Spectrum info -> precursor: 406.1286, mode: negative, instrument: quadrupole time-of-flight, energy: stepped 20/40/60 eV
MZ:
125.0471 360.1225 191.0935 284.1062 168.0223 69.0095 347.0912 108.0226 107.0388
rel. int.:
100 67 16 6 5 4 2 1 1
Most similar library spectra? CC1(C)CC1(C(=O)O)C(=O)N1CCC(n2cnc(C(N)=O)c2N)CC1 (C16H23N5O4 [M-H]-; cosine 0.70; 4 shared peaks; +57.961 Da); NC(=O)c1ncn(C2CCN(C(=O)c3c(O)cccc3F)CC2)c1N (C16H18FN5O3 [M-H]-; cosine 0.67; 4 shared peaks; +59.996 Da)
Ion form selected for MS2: [M+HCOO]-
Monoisotopic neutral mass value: 361.1306
Which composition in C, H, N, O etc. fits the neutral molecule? C17H20ClN5O2
MS2 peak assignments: 360.1225 C17H19ClN5O2-, 191.0935 C9H11N4O-, 168.0223 C8H7ClNO-, 125.0471 C4H5N4O-
Give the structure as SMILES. C1CN(C(=O)c2ccc(C)cc2Cl)CCC1n1cnc(C(N)=O)c1N
State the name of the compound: 5-amino-1-[1-(2-chloro-4-methylbenzoyl)piperidin-4-yl]-1H-imidazole-4-carboxamide
